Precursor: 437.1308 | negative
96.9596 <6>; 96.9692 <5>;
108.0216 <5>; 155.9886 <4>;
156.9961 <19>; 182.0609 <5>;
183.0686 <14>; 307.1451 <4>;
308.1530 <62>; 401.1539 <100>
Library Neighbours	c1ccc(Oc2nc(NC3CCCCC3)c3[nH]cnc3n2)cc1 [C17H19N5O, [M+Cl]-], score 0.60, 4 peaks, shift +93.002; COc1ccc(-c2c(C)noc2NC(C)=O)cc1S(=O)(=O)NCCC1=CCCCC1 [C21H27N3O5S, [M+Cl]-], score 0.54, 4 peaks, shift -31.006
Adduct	[M+Cl]-
Formula	C21H26N2O4S
Name	N-cyclohexyl-2-{[(4-ethoxyphenyl)sulfonyl]amino}benzamide
Smiles	CCOc1ccc(S(=O)(=O)Nc2ccccc2C(=O)NC2CCCCC2)cc1
Instrument	Orbitrap ID-X
Collision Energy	NCE 15/20/60 merged
